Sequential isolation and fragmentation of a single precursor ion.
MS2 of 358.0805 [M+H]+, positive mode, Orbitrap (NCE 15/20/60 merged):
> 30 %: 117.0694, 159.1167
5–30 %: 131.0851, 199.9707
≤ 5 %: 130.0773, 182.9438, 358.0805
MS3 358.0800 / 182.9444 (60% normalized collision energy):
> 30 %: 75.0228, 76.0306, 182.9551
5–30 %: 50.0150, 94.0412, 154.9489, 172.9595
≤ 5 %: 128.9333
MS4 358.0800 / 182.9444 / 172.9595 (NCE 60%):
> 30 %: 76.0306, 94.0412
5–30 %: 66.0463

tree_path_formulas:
C19H21BrNO+, minus C12H17N gives C7H4BrO+
FORMULA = C19H20BrNO
SMILES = CC(NC(=O)c1ccc(Br)cc1)c1ccc2c(c1)CCCC2
